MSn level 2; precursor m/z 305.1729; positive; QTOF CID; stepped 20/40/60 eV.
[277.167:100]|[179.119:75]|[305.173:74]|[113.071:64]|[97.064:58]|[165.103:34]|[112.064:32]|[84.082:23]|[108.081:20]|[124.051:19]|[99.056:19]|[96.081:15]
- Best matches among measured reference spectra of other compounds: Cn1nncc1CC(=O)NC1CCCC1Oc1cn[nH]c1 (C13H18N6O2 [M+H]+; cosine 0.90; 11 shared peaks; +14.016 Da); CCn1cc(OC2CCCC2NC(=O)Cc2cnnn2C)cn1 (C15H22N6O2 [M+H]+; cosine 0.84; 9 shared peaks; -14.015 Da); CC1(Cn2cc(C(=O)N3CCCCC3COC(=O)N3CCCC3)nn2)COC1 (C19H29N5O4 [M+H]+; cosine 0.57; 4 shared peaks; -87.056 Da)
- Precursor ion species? [M+H]+
- What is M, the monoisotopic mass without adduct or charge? 304.1648
- Formulas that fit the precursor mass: C13H24F4O3 (-1.8 ppm), C14H20N6O2 (+2.8 ppm), C14H28N2OS2 (+4.3 ppm), C19H22F2O (+5.8 ppm), C13H24N2O6 (+7.2 ppm); 24 CHNOPSFCl formulas within 10 ppm
- Molecular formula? C14H20N6O2
- Label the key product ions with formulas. 165.103 C9H13N2O+, 113.071 C5H9N2O+, 97.064 C6H9O+
- Rings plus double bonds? 8
- What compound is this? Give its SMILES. Cn1cc(OC2CCCC2NC(=O)Cc2cnnn2C)cn1
- What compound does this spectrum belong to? 2-(1-methyl-1H-1,2,3-triazol-5-yl)-N-[(1S,2R)-2-[(1-methyl-1H-pyrazol-4-yl)oxy]cyclopentyl]acetamide
